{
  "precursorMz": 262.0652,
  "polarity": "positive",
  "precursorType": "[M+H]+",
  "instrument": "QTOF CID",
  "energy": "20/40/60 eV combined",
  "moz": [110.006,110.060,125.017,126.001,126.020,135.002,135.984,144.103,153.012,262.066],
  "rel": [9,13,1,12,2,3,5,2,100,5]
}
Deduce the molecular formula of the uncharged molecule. C12H11N3O2S. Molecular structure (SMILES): Cc1noc(C)c1Cn1cnc2ccsc2c1=O.
